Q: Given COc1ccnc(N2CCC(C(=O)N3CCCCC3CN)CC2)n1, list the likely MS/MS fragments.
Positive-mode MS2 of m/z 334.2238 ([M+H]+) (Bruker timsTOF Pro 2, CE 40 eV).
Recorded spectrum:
big peaks, over 30%: [138.067 [C6H8N3O+], 192.114 [C10H14N3O+], 220.109 [C11H14N3O2+]]
mid-size peaks, 5 to 30%: [98.097 [C6H12N+], 109.040 [C5H5N2O+], 164.083 [C8H10N3O+], 202.098 [C11H12N3O+], 316.215 [C17H26N5O+], 317.201 [C17H25N4O2+], 334.225 [C17H28N5O2+]]
small peaks, up to 5%: [115.123 [C6H15N2+], 166.123 [C10H16NO+], 176.082 [C9H10N3O+], 190.098 [C10H12N3O+], 191.106, 204.114 [C11H14N3O+]]
